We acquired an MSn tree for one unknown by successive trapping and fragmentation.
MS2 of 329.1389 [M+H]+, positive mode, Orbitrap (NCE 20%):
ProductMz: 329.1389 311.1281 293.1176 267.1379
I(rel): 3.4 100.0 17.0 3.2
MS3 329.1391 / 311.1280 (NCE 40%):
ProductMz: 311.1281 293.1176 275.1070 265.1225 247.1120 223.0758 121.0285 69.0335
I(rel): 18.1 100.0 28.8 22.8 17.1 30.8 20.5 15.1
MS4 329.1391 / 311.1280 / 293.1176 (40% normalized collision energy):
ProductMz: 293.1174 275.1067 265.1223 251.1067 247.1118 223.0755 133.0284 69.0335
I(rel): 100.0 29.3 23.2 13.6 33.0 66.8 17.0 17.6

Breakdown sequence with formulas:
C19H21O5+, minus H2O gives C19H19O4+, minus H2O gives C19H17O3+
FORMULA: C19H20O5
SMILES: C12=C(C(=O)CC(C)C1)C1C(=O)c3cccc(O)c3C(O)C1(O)CC2
NAME: Panglimycin C
